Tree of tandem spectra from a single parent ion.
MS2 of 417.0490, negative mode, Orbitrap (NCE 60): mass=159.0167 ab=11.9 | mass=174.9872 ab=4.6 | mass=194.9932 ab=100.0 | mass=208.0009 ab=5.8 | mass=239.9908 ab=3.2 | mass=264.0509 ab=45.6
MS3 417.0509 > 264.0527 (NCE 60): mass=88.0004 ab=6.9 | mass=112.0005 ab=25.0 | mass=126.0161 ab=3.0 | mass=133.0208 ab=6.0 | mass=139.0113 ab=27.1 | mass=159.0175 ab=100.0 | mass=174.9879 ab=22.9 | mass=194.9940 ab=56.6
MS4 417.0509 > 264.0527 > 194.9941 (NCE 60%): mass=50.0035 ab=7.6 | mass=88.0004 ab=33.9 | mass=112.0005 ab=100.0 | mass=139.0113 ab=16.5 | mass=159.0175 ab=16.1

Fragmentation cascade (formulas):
C17H14Cl2F3N4O- -(C7H4ClNO)-> C10H10ClF3N3- -(C4H7N)-> C6H3ClF3N2-
Which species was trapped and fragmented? [M-H]-. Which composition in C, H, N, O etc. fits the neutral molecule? C17H15Cl2F3N4O. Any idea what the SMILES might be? O=C(Nc1cccc(Cl)c1)N1CCN(c2ncc(C(F)(F)F)cc2Cl)CC1. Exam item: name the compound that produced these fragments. 4-[3-CHLORO-5-(TRIFLUOROMETHYL)PYRIDIN-2-YL]-N-(3-CHLOROPHENYL)PIPERAZINE-1-CARBOXAMIDE.
